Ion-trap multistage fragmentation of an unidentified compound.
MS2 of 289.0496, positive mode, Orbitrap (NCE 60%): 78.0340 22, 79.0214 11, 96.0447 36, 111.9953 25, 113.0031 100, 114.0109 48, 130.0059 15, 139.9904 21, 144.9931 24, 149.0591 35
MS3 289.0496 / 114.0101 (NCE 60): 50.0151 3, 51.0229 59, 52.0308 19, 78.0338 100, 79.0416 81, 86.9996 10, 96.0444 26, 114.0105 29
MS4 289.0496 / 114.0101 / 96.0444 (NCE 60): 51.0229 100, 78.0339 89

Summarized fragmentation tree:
C13H10ClN4O2+, minus C8H5N3O2 gives C5H5ClN+
Which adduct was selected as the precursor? [M+H]+
MolecularFormula: C13H9ClN4O2
Structure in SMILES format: O=C(Nc1ccc2[nH]c(=O)[nH]c2c1)c1ccncc1Cl
